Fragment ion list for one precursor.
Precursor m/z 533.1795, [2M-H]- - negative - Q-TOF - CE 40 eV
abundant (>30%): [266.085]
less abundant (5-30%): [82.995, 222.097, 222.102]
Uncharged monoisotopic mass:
267.0929
Can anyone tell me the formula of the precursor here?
C26H33N2O6S2-
Key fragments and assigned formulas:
266.085 C13H16NO3S-, 82.995 C4H3S-
Peak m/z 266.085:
C13H16NO3S-
What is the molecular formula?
C13H17NO3S
Anyone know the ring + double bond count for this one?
6
Functional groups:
carboxylic acid, amide, piperidine, thiophene
Compound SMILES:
C1CCCC(CCC(=O)O)N1C(=O)c1cccs1
